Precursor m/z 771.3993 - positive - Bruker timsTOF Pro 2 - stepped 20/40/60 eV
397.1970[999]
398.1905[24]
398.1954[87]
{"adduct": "[2M+Na]+", "formula": "C18H26N6O3", "precursor_ion": "C36H52N12NaO6+"}
